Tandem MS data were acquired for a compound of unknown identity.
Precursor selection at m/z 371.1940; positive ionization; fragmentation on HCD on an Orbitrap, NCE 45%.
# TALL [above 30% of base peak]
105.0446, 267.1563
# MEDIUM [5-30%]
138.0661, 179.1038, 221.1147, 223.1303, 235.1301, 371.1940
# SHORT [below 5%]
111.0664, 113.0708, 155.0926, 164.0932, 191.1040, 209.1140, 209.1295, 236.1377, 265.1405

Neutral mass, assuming [M+H]+: 371.1940 - 1.0073 = 370.1867 Da.
Candidates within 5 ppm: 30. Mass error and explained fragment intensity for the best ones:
C17H22N8O2 +0.4 ppm, 99%
C14H23FN8O3 -2.7 ppm, 100%
C15H27N6O3P -4.1 ppm, 100%
C16H27ClN6O2 -4.5 ppm, 99%
Candidate C17H22N8O2 preferred (+0.4 ppm, RDBE 11); candidates such as C14H23FN8O3 achieve the same coverage only with more heteroatom kinds.
Peak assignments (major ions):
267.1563 C11H19N6O2+, loss of C6H4N2
223.1303 C9H15N6O+, loss of C8H8N2O
221.1147 C9H13N6O+, loss of C8H10N2O
179.1038 C7H11N6+, loss of C10H12N2O2
105.0446 C6H5N2+, loss of C11H18N6O2
Assign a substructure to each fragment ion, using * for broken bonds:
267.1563 *Nc1nc(N2CCOCC2)nc(N2CCOCC2)n1
105.0446 *N=Cc1ccccn1
Note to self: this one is C(=NNc1nc(N2CCOCC2)nc(N2CCOCC2)n1)c1ccccn1, C17H22N8O2.
